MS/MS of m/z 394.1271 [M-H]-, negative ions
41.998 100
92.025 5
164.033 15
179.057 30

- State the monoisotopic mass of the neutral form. 395.1342
- So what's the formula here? C18H17N7O4
- Precursor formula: C18H16N7O4-
- Write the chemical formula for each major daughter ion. 179.057 C7H7N4O2-; 41.998 CNO-
- Any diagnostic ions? 41.998 = cyanate
- What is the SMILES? Cn1ccnc1C1(CNC(=O)c2ccc(-n3cc[nH]c3=O)cc2)NC(=O)NC1=O
- MS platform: Orbitrap ID-X
- Which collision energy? NCE 60
